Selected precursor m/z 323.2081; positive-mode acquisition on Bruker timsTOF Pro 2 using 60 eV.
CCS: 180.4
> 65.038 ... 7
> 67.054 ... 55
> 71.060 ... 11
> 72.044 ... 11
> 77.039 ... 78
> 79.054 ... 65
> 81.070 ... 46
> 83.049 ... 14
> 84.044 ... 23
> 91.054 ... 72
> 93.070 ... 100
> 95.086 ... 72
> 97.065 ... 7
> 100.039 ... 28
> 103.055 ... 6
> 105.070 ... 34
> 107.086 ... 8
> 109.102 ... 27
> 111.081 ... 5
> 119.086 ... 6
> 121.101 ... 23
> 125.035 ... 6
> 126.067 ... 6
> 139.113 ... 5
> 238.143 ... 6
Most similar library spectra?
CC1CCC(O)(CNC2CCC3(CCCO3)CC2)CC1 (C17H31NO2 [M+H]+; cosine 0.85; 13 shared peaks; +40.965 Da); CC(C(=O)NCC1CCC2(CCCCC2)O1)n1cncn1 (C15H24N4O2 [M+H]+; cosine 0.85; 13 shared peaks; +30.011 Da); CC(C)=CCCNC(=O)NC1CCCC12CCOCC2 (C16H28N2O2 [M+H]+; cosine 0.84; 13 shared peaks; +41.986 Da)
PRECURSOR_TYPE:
[M+H]+
Chemical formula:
C16H26N4O3
Structure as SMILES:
CC1N(C(=O)CCc2nc(N(C)C)no2)CCC12CCOCC2
